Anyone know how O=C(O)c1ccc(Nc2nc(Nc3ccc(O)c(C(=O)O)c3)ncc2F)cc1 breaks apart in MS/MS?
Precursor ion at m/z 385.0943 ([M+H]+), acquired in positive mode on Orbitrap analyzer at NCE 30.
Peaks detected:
over 30%: m/z 367.0835 [C18H12FN4O4+]
5 to 30%: m/z 339.0885 [C17H12FN4O3+], 349.0729 [C18H10FN4O3+], 385.0944 [C18H14FN4O5+]
